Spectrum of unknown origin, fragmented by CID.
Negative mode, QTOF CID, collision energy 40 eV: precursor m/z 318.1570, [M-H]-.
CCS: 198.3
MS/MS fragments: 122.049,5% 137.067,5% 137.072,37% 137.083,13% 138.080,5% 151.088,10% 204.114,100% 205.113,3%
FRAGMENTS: 204.114 C11H14N3O-; 151.088 C8H11N2O-; 137.072 C7H9N2O-
FORMULA: C15H21N5O3
RDBE: 8
GROUPS: amide, pyrazole
NAME: N-[4-(3-methyl-1,2,4-oxadiazol-5-yl)oxan-4-yl]-1-propyl-1H-pyrazole-5-carboxamide
SMILES: c1cc(C(=O)NC2(c3nc(C)no3)CCOCC2)n(CCC)n1
